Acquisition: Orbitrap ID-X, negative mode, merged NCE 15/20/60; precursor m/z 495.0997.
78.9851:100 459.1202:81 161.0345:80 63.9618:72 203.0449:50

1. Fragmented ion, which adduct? [M+Cl]-
2. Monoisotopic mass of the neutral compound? 460.1304
3. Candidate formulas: C16H23ClFN8O3P (-0.1 ppm), C22H24N2O7S (-0.3 ppm), C18H26ClF4N2O3P (-0.6 ppm), C18H21ClN10OS (-1.3 ppm); 173 CHNOPSFCl formulas within 5 ppm
4. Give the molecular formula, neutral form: C22H24N2O7S
5. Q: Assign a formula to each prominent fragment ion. 63.9618 O2S-
6. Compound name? Apremilast
7. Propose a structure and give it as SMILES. CCOc1cc(C(CS(C)(=O)=O)N2C(=O)c3cccc(NC(C)=O)c3C2=O)ccc1OC
